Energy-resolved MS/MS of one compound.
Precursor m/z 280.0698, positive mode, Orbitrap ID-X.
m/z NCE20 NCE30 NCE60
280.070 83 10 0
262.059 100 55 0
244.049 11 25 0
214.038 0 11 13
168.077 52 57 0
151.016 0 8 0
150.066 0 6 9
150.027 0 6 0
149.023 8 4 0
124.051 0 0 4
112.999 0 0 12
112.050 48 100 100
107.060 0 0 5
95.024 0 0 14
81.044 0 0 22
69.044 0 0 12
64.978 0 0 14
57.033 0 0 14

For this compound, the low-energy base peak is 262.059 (C8H13N3O5P+) and the high-energy base peak is 112.050 (C4H6N3O+).
{"adduct": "[M+H]+", "fragments": "262.059 C8H13N3O5P+, 244.049 C8H11N3O4P+, 214.038 C7H9N3O3P+, 168.077 C7H10N3O2+, 112.999 CH6O4P+, 112.050 C4H6N3O+, 95.024 C4H3N2O+, 81.044 C4H5N2+", "formula": "C8H14N3O6P", "class": "Organoheterocyclic compounds > Diazines > Pyrimidines and pyrimidine derivatives", "smiles": "Nc1ccn(CC(CO)OCP(=O)(O)O)c(=O)n1", "name": "Cidofovir"}
